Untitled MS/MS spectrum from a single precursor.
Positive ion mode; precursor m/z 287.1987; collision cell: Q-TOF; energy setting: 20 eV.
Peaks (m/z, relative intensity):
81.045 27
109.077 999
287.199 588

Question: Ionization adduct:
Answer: [M+H]+
Question: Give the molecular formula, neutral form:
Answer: C15H22N6
Question: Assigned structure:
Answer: CCn1cc(CN2CCN(c3ccnc(C)n3)CC2)cn1
